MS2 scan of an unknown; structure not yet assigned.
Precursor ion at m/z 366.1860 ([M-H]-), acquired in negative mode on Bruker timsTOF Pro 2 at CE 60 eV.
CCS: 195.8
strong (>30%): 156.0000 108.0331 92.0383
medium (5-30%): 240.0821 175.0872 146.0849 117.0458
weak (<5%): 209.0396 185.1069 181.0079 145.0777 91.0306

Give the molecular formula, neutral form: C18H29N3O3S. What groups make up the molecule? alcohol; aniline nitrogen; sulfonamide; pyridine; piperidine. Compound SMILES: CC(C)C(O)C1(CNc2ccc(S(=O)(=O)N3CCCCC3)cn2)CC1. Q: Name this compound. 2-methyl-1-[1-({[5-(piperidine-1-sulfonyl)pyridin-2-yl]amino}methyl)cyclopropyl]propan-1-ol.
